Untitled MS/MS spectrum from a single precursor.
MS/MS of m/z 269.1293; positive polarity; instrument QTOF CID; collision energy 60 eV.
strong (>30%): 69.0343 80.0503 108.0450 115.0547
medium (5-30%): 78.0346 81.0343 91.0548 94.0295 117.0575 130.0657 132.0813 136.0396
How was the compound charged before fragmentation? [M+H]+
Neutral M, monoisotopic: 268.1212
Formula, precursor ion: C16H17N2O2+
Propose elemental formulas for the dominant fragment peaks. 115.0547 C9H7+, 108.0450 C6H6NO+, 91.0548 C7H7+, 80.0503 C5H6N+, 78.0346 C5H4N+
Give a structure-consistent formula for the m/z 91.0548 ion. C7H7+
Which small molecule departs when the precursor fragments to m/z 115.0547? C7H10N2O2
Characteristic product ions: 91.0548 = benzyl/tropylium
Assigned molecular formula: C16H16N2O2
Double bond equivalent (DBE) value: 10
Substructures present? amide; benzene ring
Deduced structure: O=C(Nc1ccc2c(c1)CCC2)c1ncoc1C1CC1
